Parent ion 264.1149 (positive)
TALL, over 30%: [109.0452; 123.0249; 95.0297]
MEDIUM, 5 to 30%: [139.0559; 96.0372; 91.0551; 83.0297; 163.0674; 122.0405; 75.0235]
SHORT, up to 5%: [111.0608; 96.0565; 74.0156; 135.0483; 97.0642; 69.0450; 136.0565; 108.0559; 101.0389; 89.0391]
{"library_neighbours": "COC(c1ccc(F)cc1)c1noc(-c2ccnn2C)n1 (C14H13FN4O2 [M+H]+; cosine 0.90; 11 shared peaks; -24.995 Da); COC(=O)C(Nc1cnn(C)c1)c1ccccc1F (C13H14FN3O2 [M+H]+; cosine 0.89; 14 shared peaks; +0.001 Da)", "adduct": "[M+H]+", "neutral_mass": "263.1070", "candidate_formulas": "C13H14FN3O2 (+2.4 ppm), C8H15ClFN7 (+5.6 ppm), C13H17N3OS (-6.1 ppm), C8H14F5N3O (+7.3 ppm); 15 CHNOPSFCl formulas within 10 ppm", "formula": "C13H14FN3O2", "precursor_ion": "C13H15FN3O2+", "diagnostic_ions": "109.0452 = fluorobenzyl", "groups": "ester, methoxy, benzene ring, pyrazole, aryl fluoride", "name": "methyl 2-(4-fluorophenyl)-2-[(1-methyl-1H-pyrazol-4-yl)amino]acetate", "smiles": "COC(=O)C(Nc1cnn(C)c1)c1ccc(F)cc1", "instrument": "Bruker timsTOF Pro 2", "collision_energy": "60 eV", "ccs": "161.4"}
